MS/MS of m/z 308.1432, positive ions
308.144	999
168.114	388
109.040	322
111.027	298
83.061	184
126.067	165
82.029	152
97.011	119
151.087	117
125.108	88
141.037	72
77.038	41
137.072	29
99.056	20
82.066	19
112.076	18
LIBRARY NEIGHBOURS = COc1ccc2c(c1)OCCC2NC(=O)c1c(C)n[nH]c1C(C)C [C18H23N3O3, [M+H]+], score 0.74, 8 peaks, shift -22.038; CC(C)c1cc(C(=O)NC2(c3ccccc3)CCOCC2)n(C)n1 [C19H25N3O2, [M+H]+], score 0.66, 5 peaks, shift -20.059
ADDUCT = [M+H]+
CANDIDATE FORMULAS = C15H21N3O2S (+1.5 ppm), C14H23ClFNO3 (+2.8 ppm), C8H21F3N5O2P (-8.4 ppm); 31 CHNOPSFCl formulas within 10 ppm
FORMULA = C15H21N3O2S
FRAGMENTS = 168.114 C8H14N3O+; 151.087 C8H11N2O+; 126.067 C5H8N3O+; 111.027 C6H7S+; 109.040 C5H5N2O+; 97.011 C5H5S+; 83.061 C4H7N2+; 82.029 C4H4NO+
NAME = N-[3-hydroxy-1-(thiophen-2-yl)propyl]-1-methyl-3-(propan-2-yl)-1H-pyrazole-4-carboxamide
SMILES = n1c(C(C)C)c(C(=O)NC(CCO)c2cccs2)cn1C
INSTRUMENT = Bruker timsTOF Pro 2
COLLISION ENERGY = 20/40/60 eV combined
CCS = 178.9
